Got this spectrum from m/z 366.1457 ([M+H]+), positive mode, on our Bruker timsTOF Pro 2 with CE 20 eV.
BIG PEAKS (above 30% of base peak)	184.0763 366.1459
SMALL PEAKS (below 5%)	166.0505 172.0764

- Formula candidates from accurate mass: C13H24F4NO4P (+1.4 ppm), C20H19N3O4 (+2.4 ppm), C18H21F2N3OS (+3.0 ppm), C12H23N5O6S (+4.2 ppm), C12H21ClF5N5 (-5.9 ppm); 84 CHNOPSFCl formulas within 10 ppm
- Formula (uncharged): C20H19N3O4
- DBE: 13
- Which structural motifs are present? amide, benzene ring, pyridine
- Output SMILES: O=C(NCc1ccc(Oc2ccccc2)nc1)c1ncoc1C1CCCO1
